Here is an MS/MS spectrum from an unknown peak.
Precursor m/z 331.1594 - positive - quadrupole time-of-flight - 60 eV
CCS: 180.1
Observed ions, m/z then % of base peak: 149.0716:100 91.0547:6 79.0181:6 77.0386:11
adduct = [M+H]+
formula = C17H22N4OS
smiles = Cc1cnc(C2CCN(C(=O)c3cc4n(n3)CCCC4)CC2)s1
name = 4-(5-methyl-1,3-thiazol-2-yl)-1-{4H,5H,6H,7H-pyrazolo[1,5-a]pyridine-2-carbonyl}piperidine
